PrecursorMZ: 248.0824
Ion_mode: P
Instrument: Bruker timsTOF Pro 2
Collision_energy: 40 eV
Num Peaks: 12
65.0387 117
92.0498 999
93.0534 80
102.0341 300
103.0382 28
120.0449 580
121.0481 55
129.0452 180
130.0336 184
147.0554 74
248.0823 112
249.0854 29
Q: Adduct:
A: [M+H]+
Q: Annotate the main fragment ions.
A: 147.0554 C8H7N2O+; 129.0452 C8H5N2+; 120.0449 C7H6NO+; 102.0341 C7H4N+; 92.0498 C6H6N+; 65.0387 C5H5+
Q: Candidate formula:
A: C15H9N3O
Q: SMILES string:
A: N#Cc1ccc(Oc2ncnc3ccccc23)cc1
